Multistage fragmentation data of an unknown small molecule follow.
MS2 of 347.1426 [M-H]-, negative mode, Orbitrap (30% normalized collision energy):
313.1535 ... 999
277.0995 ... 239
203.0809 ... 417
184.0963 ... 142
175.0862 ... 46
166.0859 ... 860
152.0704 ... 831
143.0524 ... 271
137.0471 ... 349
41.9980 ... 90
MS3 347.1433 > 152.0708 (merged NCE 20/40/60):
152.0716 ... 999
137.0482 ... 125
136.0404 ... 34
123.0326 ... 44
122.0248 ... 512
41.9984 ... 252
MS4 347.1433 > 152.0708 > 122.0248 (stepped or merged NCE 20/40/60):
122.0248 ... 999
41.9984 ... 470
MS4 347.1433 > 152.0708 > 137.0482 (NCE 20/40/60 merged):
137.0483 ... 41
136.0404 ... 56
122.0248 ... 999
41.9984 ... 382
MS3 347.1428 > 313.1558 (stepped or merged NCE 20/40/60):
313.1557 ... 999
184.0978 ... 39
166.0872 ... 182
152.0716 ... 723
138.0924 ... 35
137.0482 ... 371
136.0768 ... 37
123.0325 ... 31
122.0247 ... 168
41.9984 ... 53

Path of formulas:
C18H23N2O3S- -(C10H13NOS)-> C8H10NO2- -(C2H6)-> C6H4NO2-
C18H23N2O3S- -(C10H13NOS)-> C8H10NO2- -(CH3)-> C7H7NO2-
C18H23N2O3S- -(H2S)-> C18H21N2O3-
- Candidate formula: C18H24N2O3S
- Propose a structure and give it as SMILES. C1(CC)SC(CC)C(=O)N(CC(=O)Nc2cccc(C)c2C)C1=O
